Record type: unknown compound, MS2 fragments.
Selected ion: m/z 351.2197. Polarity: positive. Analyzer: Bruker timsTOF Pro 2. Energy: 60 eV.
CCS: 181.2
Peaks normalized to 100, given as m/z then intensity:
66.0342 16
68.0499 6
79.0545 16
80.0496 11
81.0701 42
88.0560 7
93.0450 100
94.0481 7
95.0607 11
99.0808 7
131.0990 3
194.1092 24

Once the [M+H]+ adduct is accounted for, M = 351.2197 - 1.0073 = 350.2124 Da.
30 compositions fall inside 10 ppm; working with C18H27FN4O2 (+1.8 ppm; RDBE 7).
Given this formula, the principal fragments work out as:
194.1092 C10H13FN3+, loss of C8H15NO2
93.0450 C5H5N2+, loss of C13H23FN2O2
81.0701 C6H9+, loss of C12H19FN4O2
79.0545 C6H7+, loss of C12H21FN4O2
66.0342 C4H4N+, loss of C14H24FN3O2
Substructure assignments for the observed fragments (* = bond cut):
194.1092 *CC1CC(F)CN1Cc1cncnc1
93.0450 *Cc1cncnc1
81.0701 *C1(*)CCCCC1
79.0545 *C1(*)CCCCC1
It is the C18H27FN4O2 compound drawn as C(c1cncnc1)N1CC(F)CC1CN(C)C(=O)C1(O)CCCCC1.
